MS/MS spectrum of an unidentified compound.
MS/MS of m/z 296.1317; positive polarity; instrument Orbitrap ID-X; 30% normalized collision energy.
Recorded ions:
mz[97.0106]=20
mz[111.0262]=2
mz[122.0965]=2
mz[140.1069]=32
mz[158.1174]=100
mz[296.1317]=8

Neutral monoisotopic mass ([M+H]+): 296.1317 - 1.0073 = 295.1244 Da
Q: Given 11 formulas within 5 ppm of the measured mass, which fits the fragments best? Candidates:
C15H21NO3S +0.7 ppm, 100%
C12H22FNO4S -3.2 ppm, 100%
C10H16F3N5O2 -4.0 ppm, 86%
C9H22N5O2PS +4.2 ppm, 100%
Equal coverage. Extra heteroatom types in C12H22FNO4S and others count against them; C15H21NO3S stands (+0.7 ppm, RDBE 6).
Breaking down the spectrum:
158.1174 C8H16NO2+, loss of C7H6OS
140.1069 C8H14NO+, loss of C7H8O2S
97.0106 C5H5S+, loss of C10H17NO3
These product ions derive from O=C(O)CCC1CCN(C(=O)CCc2cccs2)CC1, molecular formula C15H21NO3S.
